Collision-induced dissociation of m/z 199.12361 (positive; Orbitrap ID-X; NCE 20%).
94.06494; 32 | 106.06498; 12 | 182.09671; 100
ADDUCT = [M+H]+
FORMULA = C13H14N2
PRECURSOR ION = C13H15N2+
FRAGMENTS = 182.09671 C13H12N+, 106.06498 C7H8N+, 94.06494 C6H8N+
NEUTRAL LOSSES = H3N (ammonia) to 182.09671
NAME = Lanicemine
SMILES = NC(Cc1ccccn1)c1ccccc1
